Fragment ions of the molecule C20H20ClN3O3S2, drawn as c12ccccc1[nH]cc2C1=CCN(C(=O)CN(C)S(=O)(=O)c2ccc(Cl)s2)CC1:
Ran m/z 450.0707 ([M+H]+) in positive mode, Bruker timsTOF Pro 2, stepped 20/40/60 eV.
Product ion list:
major, >30%: [182.0973]
moderate, 5-30%: [167.0736 / 180.9185]
minor, <5%: [117.0580 / 180.0815 / 181.0883 / 223.9609 / 450.0712]
Collision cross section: 208.4
